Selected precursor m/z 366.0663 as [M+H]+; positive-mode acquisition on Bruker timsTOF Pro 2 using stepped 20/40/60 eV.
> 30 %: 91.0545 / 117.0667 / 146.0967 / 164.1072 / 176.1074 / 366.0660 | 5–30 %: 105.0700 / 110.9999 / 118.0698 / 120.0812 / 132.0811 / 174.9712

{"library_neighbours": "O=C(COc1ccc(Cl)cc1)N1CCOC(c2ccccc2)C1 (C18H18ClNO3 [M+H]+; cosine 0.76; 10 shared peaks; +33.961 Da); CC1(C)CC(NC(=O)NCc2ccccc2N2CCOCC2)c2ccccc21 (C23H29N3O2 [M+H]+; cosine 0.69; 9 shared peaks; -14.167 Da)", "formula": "C18H17Cl2NO3", "rdbe": "10", "smiles": "O=C(COc1cc(Cl)ccc1Cl)N1CCOC(c2ccccc2)C1"}
